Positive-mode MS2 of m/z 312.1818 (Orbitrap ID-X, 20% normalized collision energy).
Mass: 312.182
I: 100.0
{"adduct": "[M+H]+", "formula": "C17H21N5O"}
